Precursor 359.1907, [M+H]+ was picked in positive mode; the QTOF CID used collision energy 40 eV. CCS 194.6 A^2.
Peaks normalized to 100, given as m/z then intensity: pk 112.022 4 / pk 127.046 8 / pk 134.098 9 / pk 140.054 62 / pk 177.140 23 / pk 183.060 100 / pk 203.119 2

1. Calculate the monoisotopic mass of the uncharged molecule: 358.1827
2. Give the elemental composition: C19H26N4OS
3. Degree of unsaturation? 9
4. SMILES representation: Cc1cnc(C(C)CNC(=O)N2CCN(c3ccccc3C)CC2)s1
